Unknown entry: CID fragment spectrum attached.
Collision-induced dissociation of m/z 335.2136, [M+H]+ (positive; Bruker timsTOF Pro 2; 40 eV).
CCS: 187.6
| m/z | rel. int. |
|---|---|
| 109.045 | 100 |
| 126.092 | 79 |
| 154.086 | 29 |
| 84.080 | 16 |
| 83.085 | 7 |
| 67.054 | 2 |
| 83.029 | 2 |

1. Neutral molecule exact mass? 334.2057
2. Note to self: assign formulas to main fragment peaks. 154.086 C8H12NO2+, 126.092 C7H12NO+, 109.045 C7H6F+
3. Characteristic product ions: 109.045 = fluorobenzyl
4. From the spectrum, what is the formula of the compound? C19H27FN2O2
5. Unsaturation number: 7
6. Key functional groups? amide, benzene ring, aryl fluoride
7. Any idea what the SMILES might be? CC(C)(C)NC(=O)CC1(C(=O)NCc2ccc(F)cc2)CCCC1
